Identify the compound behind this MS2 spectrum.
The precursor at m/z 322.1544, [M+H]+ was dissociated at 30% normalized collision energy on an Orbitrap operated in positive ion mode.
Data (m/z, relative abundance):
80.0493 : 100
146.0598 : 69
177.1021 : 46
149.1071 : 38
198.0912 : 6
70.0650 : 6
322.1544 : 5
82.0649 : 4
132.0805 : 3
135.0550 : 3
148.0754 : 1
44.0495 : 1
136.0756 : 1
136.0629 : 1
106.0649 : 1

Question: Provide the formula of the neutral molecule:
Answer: C19H19N3O2
Question: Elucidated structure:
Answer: O=C(Cn1cccc1)N1CCC(Oc2ccc3ccccc3n2)C1
